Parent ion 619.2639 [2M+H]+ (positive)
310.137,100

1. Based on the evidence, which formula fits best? C15H17F2N3O2
2. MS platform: Bruker timsTOF Pro 2
3. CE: 20 eV
4. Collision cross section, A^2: 230.9
